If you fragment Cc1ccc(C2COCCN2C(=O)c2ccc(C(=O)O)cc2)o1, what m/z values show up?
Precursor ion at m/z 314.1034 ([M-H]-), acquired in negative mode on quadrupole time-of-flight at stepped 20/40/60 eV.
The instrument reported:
- tall: 123.046 [C7H7O2-], 314.103 [C17H16NO5-]
- medium: 81.034 [C5H5O-], 95.050 [C6H7O-]
- short: 93.034 [C6H5O-]
CCS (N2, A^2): 196.0
